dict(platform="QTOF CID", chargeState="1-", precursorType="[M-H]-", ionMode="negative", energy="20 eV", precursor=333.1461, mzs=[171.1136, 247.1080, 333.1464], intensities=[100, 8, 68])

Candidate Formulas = C17H22N2O5 (+1.5 ppm), C16H27ClO5 (-4.0 ppm), C17H23ClN4O (-8.0 ppm); 48 CHNOPSFCl formulas within 10 ppm
Formula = C17H22N2O5
Fragments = 247.1080 C13H15N2O3-, 171.1136 C8H15N2O2-
Rdbe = 8
Name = 3-{4-[2-(1,3-dioxaindan-5-yl)acetyl]piperazin-1-yl}butanoic acid
Smiles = CC(CC(=O)O)N1CCN(C(=O)Cc2ccc3c(c2)OCO3)CC1
